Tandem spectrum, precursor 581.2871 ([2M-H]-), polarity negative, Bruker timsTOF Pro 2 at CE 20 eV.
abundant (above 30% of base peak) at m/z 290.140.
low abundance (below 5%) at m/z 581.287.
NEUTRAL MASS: 291.1471
FORMULA: C16H21NO4
